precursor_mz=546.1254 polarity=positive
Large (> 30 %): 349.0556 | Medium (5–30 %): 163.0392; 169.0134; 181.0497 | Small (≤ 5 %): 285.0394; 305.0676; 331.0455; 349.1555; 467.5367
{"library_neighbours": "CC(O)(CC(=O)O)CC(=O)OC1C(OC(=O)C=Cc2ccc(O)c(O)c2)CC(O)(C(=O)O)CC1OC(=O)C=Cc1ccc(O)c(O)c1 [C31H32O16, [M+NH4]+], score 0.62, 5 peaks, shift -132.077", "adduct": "[M+NH4]+", "neutral_mass": "528.0904", "formula": "C25H20O13", "groups": "carboxylic acid; ester; phenol; benzene ring", "smiles": "O=C(C=Cc1ccc(O)c(O)c1)OC1C=C(C(=O)O)OC(C(=O)O)C1OC(=O)C=Cc1ccc(O)c(O)c1", "name": "(2S,3R,4R)-3,4-bis[[(E)-3-(3,4-dihydroxyphenyl)prop-2-enoyl]oxy]-3,4-dihydro-2H-pyran-2,6-dicarboxylic acid", "reported_from": "Ipomoea batatas", "instrument": "Orbitrap ID-X", "collision_energy": "NCE 15%"}
